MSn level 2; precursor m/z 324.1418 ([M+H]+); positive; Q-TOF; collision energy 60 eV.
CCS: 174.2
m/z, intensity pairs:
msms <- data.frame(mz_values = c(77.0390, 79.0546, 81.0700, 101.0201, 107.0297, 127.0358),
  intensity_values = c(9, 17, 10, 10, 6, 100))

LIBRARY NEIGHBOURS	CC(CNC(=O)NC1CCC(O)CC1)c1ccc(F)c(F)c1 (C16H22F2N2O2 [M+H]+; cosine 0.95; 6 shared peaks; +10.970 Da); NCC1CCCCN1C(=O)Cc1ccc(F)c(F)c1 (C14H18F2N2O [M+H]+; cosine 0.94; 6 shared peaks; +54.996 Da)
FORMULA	C17H19F2NO3
FRAGMENTS	127.0358 C7H5F2+, 81.0700 C6H9+, 79.0546 C6H7+
GROUPS	carboxylic acid; amide; benzene ring; aryl fluoride
NAME	3-(1-{[1,1'-bi(cyclopropane)]-2-yl}-N-[(3,4-difluorophenyl)methyl]formamido)propanoic acid
SMILES	O=C(O)CCN(Cc1ccc(F)c(F)c1)C(=O)C1CC1C1CC1
